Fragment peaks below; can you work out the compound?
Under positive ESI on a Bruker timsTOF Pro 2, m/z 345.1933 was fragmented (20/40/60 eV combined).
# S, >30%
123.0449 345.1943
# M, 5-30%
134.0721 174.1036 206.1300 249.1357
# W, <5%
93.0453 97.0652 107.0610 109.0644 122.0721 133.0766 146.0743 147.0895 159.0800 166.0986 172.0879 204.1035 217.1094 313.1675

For [M+H]+ the neutral molecule weighs 345.1933 - 1.0073 = 344.1860.
Even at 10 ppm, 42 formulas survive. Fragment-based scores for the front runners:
C18H24N4O3 +3.4 ppm, 100%
C12H25N8O2P +6.4 ppm, 100%
C11H21FN10O2 +7.9 ppm, 100%
Equal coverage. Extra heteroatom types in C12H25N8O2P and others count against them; C18H24N4O3 stands (+3.4 ppm, RDBE 9).
Peak-by-peak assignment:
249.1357 C12H17N4O2+, loss of C6H8O
206.1300 C11H16N3O+, loss of C7H9NO2
174.1036 C10H12N3+, loss of C8H13NO3
134.0721 C7H8N3+, loss of C11H17NO3
123.0449 C7H7O2+, loss of C11H18N4O
Putative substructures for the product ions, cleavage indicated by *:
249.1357 *C(=O)NCC1CC(OC)CN1c1cc(C)ncn1
206.1300 *CC1CC(OC)CN1c1cc(C)ncn1
174.1036 *CC1CC(*)CN1c1cc(C)ncn1
123.0449 *C(=O)c1cc(C)c(C)o1
Identified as COC1CC(CNC(=O)c2cc(C)c(C)o2)N(c2cc(C)ncn2)C1 (molecular formula C18H24N4O3).
